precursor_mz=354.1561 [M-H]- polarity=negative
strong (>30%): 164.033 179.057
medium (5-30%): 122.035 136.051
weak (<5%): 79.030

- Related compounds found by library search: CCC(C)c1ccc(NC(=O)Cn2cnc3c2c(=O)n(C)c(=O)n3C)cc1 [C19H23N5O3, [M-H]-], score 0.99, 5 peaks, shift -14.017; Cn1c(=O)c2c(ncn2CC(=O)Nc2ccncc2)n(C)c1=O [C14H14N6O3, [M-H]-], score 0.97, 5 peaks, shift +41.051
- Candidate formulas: C18H29NO2S2 (-1.7 ppm), C18H21N5O3 (-3.0 ppm), C8H22ClF4N9 (+3.1 ppm), C16H20F3N5O (+3.9 ppm); 24 CHNOPSFCl formulas within 5 ppm
- Elemental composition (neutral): C18H21N5O3
- Which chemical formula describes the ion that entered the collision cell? C18H20N5O3-
- Exercise: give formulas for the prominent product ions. 179.057 C7H7N4O2-, 164.033 C6H4N4O2-
- Which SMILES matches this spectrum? CC(C)c1ccc(NC(=O)Cn2cnc3c2c(=O)n(C)c(=O)n3C)cc1
- Instrument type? Orbitrap ID-X
- CE: 60% (normalized)
